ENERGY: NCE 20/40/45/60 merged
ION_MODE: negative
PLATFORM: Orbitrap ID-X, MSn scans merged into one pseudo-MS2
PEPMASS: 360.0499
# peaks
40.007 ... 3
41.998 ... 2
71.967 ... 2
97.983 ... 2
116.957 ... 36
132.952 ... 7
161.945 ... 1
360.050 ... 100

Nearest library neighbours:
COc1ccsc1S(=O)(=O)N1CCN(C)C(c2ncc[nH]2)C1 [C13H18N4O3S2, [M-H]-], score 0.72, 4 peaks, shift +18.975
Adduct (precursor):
[M-H]-
Possible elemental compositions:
C15H20ClNO3S2 (-0.4 ppm), C12H14F2N5O2PS (-0.6 ppm), C10H12ClF4N5O3 (+1.9 ppm), C18H10F3NO4 (+2.7 ppm), C15H15Cl2F2N3O (+3.2 ppm); 61 CHNOPSFCl formulas within 5 ppm
Based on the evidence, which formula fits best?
C15H20ClNO3S2
Determine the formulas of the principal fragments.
116.957 C4H2ClS-
Ring/double-bond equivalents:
6
Write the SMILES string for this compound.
O=C(NS(=O)(=O)c1sccc1Cl)C1CCC2CCCCC2C1
